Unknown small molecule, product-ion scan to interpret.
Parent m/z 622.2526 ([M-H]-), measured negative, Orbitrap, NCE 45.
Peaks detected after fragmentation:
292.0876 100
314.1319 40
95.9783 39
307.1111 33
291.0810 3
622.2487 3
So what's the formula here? C32H41N5O4S2. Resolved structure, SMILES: O=C(C)N1CCN(C(=O)c2cc(Sc3cnc(NC(=O)c4ccc(CNC(C)C(C)(C)C)cc4)s3)c(C)cc2OC)CC1.
